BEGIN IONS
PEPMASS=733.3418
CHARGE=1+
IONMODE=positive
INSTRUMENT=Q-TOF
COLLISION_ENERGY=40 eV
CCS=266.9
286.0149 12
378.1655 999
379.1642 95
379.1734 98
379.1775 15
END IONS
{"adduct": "[2M+Na]+", "neutral_mass": "355.1757", "formula": "C17H21N7O2"}
